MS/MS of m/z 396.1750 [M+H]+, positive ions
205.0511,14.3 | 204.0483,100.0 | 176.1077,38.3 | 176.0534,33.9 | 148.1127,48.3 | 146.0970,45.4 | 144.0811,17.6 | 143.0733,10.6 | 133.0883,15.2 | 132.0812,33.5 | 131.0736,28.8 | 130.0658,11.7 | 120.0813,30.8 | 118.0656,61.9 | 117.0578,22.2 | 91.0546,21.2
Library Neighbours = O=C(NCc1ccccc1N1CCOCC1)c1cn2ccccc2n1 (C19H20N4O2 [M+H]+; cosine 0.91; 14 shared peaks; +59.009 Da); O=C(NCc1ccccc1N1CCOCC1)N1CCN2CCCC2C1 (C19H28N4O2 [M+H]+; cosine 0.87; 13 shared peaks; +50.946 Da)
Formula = C22H25N3O2S
Smiles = c1ccc(N2CCOCC2)c(CNC(=O)c2sc3nc(C)cc(C)c3c2C)c1
Name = 3,4,6-trimethyl-N-{[2-(morpholin-4-yl)phenyl]methyl}thieno[2,3-b]pyridine-2-carboxamide
Instrument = Bruker timsTOF Pro 2
Collision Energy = 60 eV
Ccs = 197.9
